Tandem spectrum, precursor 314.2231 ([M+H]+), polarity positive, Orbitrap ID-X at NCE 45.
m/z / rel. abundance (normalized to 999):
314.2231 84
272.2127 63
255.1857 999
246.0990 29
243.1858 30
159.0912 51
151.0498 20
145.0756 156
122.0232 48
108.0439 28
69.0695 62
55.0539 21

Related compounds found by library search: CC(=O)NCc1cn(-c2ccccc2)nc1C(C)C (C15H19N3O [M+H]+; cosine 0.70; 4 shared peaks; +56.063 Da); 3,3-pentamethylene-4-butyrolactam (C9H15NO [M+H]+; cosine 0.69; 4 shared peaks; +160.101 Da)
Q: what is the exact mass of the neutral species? 313.2154
What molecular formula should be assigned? C19H27N3O
What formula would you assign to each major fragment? 272.2127 C17H26N3+; 255.1857 C17H23N2+; 159.0912 C10H11N2+; 145.0756 C9H9N2+; 69.0695 C5H9+
Double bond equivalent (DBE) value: 8
Structure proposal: CC(=O)NCCc1nc2ccccc2n1CCC1CCCCC1
